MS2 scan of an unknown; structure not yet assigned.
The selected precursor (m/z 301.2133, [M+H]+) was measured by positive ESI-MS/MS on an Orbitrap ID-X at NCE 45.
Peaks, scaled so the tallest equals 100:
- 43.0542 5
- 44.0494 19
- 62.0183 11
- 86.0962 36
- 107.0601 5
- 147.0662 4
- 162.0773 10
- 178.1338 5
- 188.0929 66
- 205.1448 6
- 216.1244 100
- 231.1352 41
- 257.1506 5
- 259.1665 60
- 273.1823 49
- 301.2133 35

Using [M+H]+, the arithmetic 301.2133 - 1.0073 gives 300.2060 Da for M.
With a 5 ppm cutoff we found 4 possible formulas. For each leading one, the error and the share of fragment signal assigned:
C16H24N6 -0.7 ppm, 97%
C18H27F3 -1.5 ppm, 38%
C15H28N2O4 +3.7 ppm, 14%
C13H25FN6O -4.5 ppm, 17%
The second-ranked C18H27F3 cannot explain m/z 216.1244, whereas C16H24N6 assigns it as C11H14N5+.
C16H24N6 was retained as the molecular formula: -0.7 ppm, RDBE 8, best fragment agreement.
Key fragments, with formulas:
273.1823 C14H21N6+, loss of ethylene (C2H4)
259.1665 C13H19N6+, loss of propene (C3H6)
257.1506 C13H17N6+, loss of C3H8
231.1352 C11H15N6+, loss of C5H10
216.1244 C11H14N5+, loss of C5H11N
188.0929 C9H10N5+, loss of C7H15N
162.0773 C7H8N5+, loss of C9H17N
86.0962 C5H12N+, loss of C11H13N5
44.0494 C2H6N+, loss of C14H19N5
Structure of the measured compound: 1-{3-CYCLOBUTYL-[1,2,4]TRIAZOLO[4,3-B]PYRIDAZIN-6-YL}-4-(PROPAN-2-YL)PIPERAZINE, C16H24N6, CC(C)N1CCN(c2ccc3nnc(C4CCC4)n3n2)CC1.
